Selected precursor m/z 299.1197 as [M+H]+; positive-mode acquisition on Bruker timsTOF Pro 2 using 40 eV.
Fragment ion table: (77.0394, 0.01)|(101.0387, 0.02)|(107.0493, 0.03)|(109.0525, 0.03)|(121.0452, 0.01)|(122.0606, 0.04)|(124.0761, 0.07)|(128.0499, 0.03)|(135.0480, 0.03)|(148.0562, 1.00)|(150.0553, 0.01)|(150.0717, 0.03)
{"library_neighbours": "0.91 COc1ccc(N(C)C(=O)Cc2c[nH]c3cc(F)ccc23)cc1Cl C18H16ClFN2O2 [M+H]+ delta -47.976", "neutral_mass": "298.1118", "candidate_formulas": "C17H15FN2O2 (+2.2 ppm), C17H18N2OS (-5.2 ppm), C9H20ClFN6S (-6.2 ppm); 36 CHNOPSFCl formulas within 10 ppm", "formula": "C17H15FN2O2", "name": "2-(6-fluoro-1H-indol-3-yl)-N-(3-hydroxy-4-methylphenyl)acetamide", "smiles": "c1cc2c(CC(=O)Nc3ccc(C)c(O)c3)c[nH]c2cc1F"}
